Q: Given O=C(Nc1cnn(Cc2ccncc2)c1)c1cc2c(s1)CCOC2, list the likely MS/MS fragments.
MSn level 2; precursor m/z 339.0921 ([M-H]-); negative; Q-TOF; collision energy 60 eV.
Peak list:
Peak,mass,RelativeIntensity,Ion
1,109.012,1000,C6H5S-
2,108.021,441,C4H2N3O-
3,117.045,157,
4,139.022,114,C7H7OS-
5,107.012,89,
6,216.023,87,C10H6N3OS-
7,217.031,75,
8,246.033,23,C11H8N3O2S-
